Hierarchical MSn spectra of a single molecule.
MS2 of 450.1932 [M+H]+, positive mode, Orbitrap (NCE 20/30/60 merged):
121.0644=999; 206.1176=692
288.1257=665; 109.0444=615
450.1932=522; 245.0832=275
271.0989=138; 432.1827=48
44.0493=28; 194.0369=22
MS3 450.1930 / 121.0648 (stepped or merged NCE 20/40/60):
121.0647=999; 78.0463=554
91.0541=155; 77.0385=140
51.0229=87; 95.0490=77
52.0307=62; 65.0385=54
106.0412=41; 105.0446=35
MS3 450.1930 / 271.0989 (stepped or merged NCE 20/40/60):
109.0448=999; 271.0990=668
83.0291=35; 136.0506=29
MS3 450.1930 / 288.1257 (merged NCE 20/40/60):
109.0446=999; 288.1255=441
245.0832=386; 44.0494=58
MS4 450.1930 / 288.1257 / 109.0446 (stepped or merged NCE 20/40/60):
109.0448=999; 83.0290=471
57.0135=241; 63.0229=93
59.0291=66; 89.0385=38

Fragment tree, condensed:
C24H25FN5O3+, minus C16H16FN5O2 gives C8H9O+
C24H25FN5O3+, minus C10H13NO2 gives C14H12FN4O+
C24H25FN5O3+, minus C10H10O2 gives C14H15FN5O+, minus C7H9N5O gives C7H6F+
What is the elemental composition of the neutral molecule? C24H24FN5O3. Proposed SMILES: COc1ccc(CCC(=O)NCCn2ncc3c(=O)n(Cc4ccccc4F)cnc32)cc1.
